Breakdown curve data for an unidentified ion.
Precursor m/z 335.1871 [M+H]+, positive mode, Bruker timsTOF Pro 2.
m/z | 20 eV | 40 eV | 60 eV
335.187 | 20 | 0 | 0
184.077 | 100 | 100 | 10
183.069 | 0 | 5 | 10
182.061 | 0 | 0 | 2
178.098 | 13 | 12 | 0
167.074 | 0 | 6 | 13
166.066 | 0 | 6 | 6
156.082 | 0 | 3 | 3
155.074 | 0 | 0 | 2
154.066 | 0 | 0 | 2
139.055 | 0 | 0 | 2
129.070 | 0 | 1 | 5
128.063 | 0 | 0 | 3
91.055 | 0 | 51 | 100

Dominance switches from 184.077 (C12H10NO+) to 91.055 (C7H7+) across the collision energy range.
FRAGMENTS	184.077 C12H10NO+, 183.069 C10H7N4+, 178.098 C9H12N3O+, 167.074 C12H9N+, 91.055 C7H7+
FORMULA	C20H22N4O
SMILES	O=C(c1cccn1Cc1ccccc1)N1CCCC(n2cccn2)C1
